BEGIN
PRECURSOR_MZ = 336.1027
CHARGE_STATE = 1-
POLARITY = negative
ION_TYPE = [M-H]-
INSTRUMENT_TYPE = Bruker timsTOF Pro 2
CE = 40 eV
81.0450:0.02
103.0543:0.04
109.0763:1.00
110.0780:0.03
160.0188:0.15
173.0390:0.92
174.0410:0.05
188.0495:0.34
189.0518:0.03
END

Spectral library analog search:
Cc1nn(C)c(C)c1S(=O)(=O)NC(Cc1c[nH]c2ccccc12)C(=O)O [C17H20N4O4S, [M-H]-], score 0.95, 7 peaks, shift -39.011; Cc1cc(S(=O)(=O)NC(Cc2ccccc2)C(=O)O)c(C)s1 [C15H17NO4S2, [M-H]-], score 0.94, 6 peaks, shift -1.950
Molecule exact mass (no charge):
337.1096
Which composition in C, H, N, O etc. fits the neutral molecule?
C15H19N3O4S
Annotate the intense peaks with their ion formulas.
188.0495 C6H10N3O2S-, 173.0390 C6H9N2O2S-, 160.0188 C4H6N3O2S-, 109.0763 C6H9N2-, 103.0543 C8H7-
Output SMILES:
CCn1cc(S(=O)(=O)NC(Cc2ccccc2)C(=O)O)nc1C
